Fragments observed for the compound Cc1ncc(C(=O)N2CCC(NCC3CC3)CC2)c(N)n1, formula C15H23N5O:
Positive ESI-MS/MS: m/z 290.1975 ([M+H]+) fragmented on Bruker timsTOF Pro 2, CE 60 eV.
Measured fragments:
strong (>30%): 95.0248 136.0517 [C6H6N3O+]
medium (5-30%): 68.0137 [C3H2NO+] 97.0405 138.0672 [C6H8N3O+] 84.0814 [C5H10N+] 108.0566 [C5H6N3+] 118.0417 [C6H4N3+] 165.0778 [C7H9N4O+] 81.0449
weak (<5%): 136.0879 [C7H10N3+] 109.0641
